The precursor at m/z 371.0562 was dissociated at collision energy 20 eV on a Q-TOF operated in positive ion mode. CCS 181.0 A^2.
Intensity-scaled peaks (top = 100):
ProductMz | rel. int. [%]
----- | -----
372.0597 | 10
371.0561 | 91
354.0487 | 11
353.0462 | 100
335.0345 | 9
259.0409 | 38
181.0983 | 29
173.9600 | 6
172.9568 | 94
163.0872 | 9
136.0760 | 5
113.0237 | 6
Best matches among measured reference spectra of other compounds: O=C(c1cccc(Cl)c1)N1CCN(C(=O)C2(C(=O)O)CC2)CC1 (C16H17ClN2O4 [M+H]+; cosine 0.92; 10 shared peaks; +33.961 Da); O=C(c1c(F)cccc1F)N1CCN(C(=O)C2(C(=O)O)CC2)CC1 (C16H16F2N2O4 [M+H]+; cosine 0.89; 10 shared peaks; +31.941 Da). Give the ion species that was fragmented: [M+H]+. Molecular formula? C16H16Cl2N2O4. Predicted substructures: carboxylic acid; amide; benzene ring; piperazine; aryl chloride. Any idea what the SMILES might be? O=C(c1cccc(Cl)c1Cl)N1CCN(C(=O)C2(C(=O)O)CC2)CC1.
